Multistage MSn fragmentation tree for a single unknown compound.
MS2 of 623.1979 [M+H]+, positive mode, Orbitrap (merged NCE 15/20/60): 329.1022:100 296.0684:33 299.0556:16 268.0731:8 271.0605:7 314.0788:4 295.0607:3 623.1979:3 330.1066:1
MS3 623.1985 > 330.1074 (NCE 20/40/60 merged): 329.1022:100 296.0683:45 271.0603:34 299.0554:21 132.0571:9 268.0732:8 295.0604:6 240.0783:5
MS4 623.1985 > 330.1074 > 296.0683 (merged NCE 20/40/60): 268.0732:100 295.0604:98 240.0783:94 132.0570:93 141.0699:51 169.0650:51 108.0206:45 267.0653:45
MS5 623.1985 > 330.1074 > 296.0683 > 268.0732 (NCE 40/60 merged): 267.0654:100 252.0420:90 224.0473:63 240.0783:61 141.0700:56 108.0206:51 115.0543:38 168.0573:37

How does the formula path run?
C29H35O15+ -(C11H17O9)-> C18H18O6+ -(CH6O)-> C17H12O5+ -(CO)-> C16H12O4+
{"formula": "C29H34O15", "smiles": "c1(-c2coc3c(OC)c(OC)cc(OC4OC(CO)C(O)C(O)C4OC4OCC(O)C(O)C4O)c3c2=O)ccc(OC)cc1"}
